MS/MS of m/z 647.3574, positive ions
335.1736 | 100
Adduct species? [2M+Na]+
What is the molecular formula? C19H24N2O2
What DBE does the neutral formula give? 9
Which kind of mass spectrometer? Bruker timsTOF Pro 2
Which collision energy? 60 eV
CCS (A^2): 258.7
